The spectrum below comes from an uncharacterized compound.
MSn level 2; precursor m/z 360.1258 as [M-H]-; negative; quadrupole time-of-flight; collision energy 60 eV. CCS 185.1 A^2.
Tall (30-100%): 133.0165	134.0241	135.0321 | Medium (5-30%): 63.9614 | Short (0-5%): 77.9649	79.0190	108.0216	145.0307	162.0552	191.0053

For [M-H]- the neutral molecule weighs 360.1258 + 1.0073 = 361.1331.
Mass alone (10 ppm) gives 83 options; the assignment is C19H23NO4S, error -4.7 ppm, RDBE 9.
Main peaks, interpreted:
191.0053 C9H5NO2S-, loss of C10H17O2
162.0552 C9H8NO2-, loss of C10H14O2S
108.0216 C6H4O2-, loss of C13H18NO2S
63.9614 O2S-, loss of C19H22NO2
Bond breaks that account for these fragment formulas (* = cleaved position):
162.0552 *NC1CCOc2ccc(O*)cc21
The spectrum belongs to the C19H23NO4S compound CCOc1ccc2c(c1)C(NS(=O)(=O)Cc1cccc(C)c1)CCO2.
